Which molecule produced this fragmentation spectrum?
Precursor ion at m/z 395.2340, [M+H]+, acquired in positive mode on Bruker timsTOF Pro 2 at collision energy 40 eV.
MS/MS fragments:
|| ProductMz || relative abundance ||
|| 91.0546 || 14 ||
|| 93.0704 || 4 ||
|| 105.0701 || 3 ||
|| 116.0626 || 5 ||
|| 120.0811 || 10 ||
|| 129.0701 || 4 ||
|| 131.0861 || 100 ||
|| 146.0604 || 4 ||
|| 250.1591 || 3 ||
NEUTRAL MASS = 394.2256
PRECURSOR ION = C24H31N2O3+
FRAGMENTS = 131.0861 C10H11+, 120.0811 C8H10N+, 116.0626 C9H8+, 93.0704 C7H9+, 91.0546 C7H7+
DIAGNOSTIC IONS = 91.0546 = benzyl/tropylium
FORMULA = C24H30N2O3
RDBE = 11
GROUPS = urea; benzene ring
SMILES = O=C(NCc1ccc(COC2CCOCC2)cc1)NCc1ccc(C2CC2)cc1
